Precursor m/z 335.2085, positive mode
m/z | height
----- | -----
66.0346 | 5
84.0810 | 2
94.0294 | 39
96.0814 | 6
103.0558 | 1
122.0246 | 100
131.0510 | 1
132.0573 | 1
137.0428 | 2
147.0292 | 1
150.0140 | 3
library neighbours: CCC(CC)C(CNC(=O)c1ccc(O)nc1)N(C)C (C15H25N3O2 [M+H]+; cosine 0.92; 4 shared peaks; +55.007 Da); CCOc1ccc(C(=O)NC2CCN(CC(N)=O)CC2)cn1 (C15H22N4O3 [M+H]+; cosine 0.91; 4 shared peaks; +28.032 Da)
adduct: [M+H]+
candidate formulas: C17H26N4O3 (+2.2 ppm), C15H31N2O4P (-2.8 ppm), C10H23FN10O2 (+6.8 ppm), C12H24F2N8O (-8.6 ppm), C15H25F3N4O (+9.5 ppm); 20 CHNOPSFCl formulas within 10 ppm
formula: C17H26N4O3
smiles: C(=O)(NC1CCN(CC(N)=O)CC1)c1ccc(OCC(C)C)nc1
instrument: Bruker timsTOF Pro 2
collision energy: 60 eV
ccs: 192.6
